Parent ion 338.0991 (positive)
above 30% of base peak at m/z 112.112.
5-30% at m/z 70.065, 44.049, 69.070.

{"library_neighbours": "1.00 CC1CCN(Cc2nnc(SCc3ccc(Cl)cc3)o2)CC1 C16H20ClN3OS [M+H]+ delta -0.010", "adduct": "[M+H]+", "formula": "C15H19N3O2S2", "precursor_ion": "C15H20N3O2S2+", "groups": "ketone, tertiary amine, thioether, piperidine, thiophene", "smiles": "CC1CCN(Cc2nnc(SCC(=O)c3cccs3)o2)CC1", "instrument": "Orbitrap ID-X", "collision_energy": "60% (normalized)"}
